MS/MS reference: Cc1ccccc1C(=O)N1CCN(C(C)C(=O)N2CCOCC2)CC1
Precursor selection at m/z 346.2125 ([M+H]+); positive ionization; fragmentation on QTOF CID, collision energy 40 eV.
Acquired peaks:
w up to 5%: 188.1067 [C12H14NO+]. m 5 to 30%: 91.0546 [C7H7+] 231.1498 [C14H19N2O+]. s over 30%: 119.0496 [C8H7O+].
